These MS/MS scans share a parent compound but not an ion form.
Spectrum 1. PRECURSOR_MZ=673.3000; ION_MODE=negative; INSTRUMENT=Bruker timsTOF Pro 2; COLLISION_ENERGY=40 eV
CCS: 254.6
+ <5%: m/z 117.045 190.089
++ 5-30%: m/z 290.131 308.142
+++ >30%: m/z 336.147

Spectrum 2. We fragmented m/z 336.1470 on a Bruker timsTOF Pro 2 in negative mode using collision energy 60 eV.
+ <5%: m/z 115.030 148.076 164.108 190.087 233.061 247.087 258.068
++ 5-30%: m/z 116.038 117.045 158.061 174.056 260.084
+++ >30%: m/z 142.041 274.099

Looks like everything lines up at 337.1536 from 673.3000 as [2M-H]-, 337.1543 from 336.1470 as [M-H]- neutral.
Q: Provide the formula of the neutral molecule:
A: C18H19N5O2
Q: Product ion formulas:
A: from the [M-H]- precursor, 174.056 C10H8NO2-, 158.061 C10H8NO-
Q: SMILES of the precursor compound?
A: CC(C)(C)c1ccc(O)c(NC(=O)c2cccc(-n3cnnn3)c2)c1
Q: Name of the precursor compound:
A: N-(5-tert-butyl-2-hydroxyphenyl)-3-(1H-1,2,3,4-tetrazol-1-yl)benzamide
